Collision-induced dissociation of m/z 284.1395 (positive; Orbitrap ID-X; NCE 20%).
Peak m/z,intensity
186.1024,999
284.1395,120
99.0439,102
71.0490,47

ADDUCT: [M+H-H2O]+
CANDIDATE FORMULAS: C8H21ClFN7O2 (-0.5 ppm), C16H19N3O3 (+0.5 ppm), C11H19F4N3O2 (+4.8 ppm); 15 CHNOPSFCl formulas within 5 ppm
FORMULA: C16H19N3O3
PRECURSOR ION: C16H18N3O2+
FRAGMENTS: 186.1024 C11H12N3+; 99.0439 C5H7O2+; 71.0490 C4H7O+
GROUPS: amide, alcohol, benzene ring, pyrazole
SMILES: O=C(NCC(O)c1ccc(-n2cccn2)cc1)C1CCOC1
NAME: N-{2-hydroxy-2-[4-(1H-pyrazol-1-yl)phenyl]ethyl}oxolane-3-carboxamide
